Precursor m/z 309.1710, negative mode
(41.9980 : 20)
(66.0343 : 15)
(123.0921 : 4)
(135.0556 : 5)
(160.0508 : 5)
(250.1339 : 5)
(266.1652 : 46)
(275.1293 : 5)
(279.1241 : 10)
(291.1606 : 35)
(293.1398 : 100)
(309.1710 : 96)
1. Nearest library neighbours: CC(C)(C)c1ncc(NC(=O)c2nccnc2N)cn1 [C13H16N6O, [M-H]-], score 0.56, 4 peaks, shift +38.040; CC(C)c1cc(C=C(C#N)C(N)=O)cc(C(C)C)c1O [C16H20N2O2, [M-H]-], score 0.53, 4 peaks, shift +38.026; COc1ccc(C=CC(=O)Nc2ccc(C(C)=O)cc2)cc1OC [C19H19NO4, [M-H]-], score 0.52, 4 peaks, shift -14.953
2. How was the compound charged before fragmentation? [M-H]-
3. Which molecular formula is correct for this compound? C18H22N4O
4. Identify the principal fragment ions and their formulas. 293.1398 C17H17N4O-; 291.1606 C18H19N4-; 279.1241 C16H15N4O-; 266.1652 C17H20N3-; 41.9980 CNO-
5. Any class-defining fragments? 41.9980 = cyanate
6. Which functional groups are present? amide, aniline nitrogen, benzene ring, pyrimidine
7. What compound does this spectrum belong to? 4-[(6-tert-butyl-2-cyclopropylpyrimidin-4-yl)amino]benzamide
8. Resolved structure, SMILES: CC(C)(C)c1cc(Nc2ccc(C(N)=O)cc2)nc(C2CC2)n1
9. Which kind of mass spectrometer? Orbitrap ID-X
10. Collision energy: 60% (normalized)
